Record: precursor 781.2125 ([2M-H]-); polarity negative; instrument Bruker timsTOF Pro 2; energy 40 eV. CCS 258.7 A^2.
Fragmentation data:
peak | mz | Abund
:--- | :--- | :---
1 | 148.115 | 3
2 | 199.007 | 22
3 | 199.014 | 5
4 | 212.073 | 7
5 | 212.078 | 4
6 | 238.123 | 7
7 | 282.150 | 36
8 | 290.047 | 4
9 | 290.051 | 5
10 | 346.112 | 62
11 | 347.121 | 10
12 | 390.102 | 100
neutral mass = 391.1090
precursor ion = C38H41N2O12S2-
formula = C19H21NO6S
rdbe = 10
smiles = CCCCN(c1ccccc1C(=O)O)S(=O)(=O)c1ccc2c(c1)OCCO2
